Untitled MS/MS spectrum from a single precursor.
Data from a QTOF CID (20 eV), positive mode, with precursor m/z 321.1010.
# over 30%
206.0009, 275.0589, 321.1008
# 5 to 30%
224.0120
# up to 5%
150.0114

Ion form [M+H]+; neutral M computed as 321.1010 - 1.0073 = 320.0937.
Formula: C16H17ClN2O3, +3.0 ppm, RDBE 9 (one of 75 candidates at 10 ppm).
Fragment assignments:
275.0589 C14H12ClN2O2+, loss of ethanol (C2H6O)
206.0009 C10H5ClNO2+, loss of C6H13NO
Annotated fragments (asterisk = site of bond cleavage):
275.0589 *C1(C)CN(C(=O)c2coc(-c3ccccc3Cl)n2)C1
206.0009 *C(=O)c1coc(-c2ccccc2Cl)n1
So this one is 2-(2-chlorophenyl)-4-(3-ethoxy-3-methylazetidine-1-carbonyl)-1,3-oxazole, C16H17ClN2O3, with SMILES CCOC1(C)CN(C(=O)c2coc(-c3ccccc3Cl)n2)C1.
